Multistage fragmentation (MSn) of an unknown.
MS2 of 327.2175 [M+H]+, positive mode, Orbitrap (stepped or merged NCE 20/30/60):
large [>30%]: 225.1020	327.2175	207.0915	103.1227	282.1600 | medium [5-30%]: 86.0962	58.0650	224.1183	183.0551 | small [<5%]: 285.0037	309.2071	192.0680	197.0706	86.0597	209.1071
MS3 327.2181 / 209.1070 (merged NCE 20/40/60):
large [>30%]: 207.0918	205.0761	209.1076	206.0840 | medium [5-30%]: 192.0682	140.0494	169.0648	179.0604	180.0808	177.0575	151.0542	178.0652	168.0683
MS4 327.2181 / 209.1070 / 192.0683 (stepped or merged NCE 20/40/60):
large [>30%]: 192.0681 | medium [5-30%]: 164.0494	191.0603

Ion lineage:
C19H27N4O+, minus C5H14N2O gives C14H13N2+, minus CH5 gives C13H8N2+
formula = C19H26N4O
smiles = CN(C)CCCNC(=O)c1ccccc1-c1n[nH]c2c1CCCC2
